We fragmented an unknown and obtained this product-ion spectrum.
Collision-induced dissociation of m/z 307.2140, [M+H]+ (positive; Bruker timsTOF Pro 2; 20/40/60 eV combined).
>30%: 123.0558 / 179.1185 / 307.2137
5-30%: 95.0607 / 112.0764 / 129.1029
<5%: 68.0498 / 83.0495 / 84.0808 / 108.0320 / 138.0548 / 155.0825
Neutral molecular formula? C16H26N4O2
What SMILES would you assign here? CCc1c(C(=O)N2CC(C)C(C(N)=O)C2)cnn1CC(C)C
